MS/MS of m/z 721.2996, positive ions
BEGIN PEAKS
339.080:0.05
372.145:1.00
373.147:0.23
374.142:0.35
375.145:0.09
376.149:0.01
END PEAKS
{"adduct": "[2M+Na]+", "formula": "C18H24ClN3O2", "instrument": "Bruker timsTOF Pro 2", "collision_energy": "stepped 20/40/60 eV", "ccs": "265.0"}
